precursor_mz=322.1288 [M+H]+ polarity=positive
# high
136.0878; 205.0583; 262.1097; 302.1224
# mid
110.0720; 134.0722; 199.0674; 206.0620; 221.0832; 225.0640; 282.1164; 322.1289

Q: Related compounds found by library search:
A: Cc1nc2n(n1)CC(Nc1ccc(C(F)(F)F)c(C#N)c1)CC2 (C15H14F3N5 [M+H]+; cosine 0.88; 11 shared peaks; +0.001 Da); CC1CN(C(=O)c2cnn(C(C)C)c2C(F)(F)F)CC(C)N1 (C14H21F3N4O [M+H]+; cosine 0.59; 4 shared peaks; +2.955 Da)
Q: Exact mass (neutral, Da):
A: 321.1201
Q: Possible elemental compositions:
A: C12H15F4N5O (+0.8 ppm), C15H14F3N5 (+4.3 ppm), C17H20FNO2S (+5.1 ppm), C14H18F3NO4 (+8.5 ppm), C12H15N7O4 (+9.3 ppm); 47 CHNOPSFCl formulas within 10 ppm
Q: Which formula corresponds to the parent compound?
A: C15H14F3N5
Q: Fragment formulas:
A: 302.1224 C15H14F2N5+, 262.1097 C15H12N5+, 205.0583 C11H7F2N2+, 136.0878 C7H10N3+, 110.0720 C5H8N3+
Q: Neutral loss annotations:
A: FH (hydrogen fluoride) to 302.1224
Q: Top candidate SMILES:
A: Cc1nc2n(n1)CC(Nc1cc(C#N)ccc1C(F)(F)F)CC2
Q: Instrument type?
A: Bruker timsTOF Pro 2
Q: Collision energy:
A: 40 eV
